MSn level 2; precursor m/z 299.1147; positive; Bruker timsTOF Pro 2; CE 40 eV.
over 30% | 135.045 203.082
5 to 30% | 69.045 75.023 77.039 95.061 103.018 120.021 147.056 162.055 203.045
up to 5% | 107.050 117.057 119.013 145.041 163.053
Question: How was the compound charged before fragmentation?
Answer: [M+H]+
Question: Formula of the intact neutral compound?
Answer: C15H14N4O3
Question: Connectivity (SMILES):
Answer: O(C)C(=O)c1ccc(-c2noc(C(C)n3ccnc3)n2)cc1
